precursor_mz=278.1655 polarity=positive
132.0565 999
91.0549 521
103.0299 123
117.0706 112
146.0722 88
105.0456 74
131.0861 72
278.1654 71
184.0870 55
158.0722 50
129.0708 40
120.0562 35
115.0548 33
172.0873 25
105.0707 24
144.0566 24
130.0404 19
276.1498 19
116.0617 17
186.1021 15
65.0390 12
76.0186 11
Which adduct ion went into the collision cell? [M+H]+
Candidate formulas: C18H19N3 (+1.2 ppm), C15H20FN3O (-2.9 ppm), C13H25FNO2P (-8.9 ppm); 11 CHNOPSFCl formulas within 10 ppm
So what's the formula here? C18H19N3
Class-specific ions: 91.0549 = benzyl/tropylium
Compound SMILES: C(#N)c1ccc(N2CCC(Cc3ccccc3)CC2)nc1
Which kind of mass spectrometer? Bruker timsTOF Pro 2
Collision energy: 40 eV
CCS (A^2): 175.0
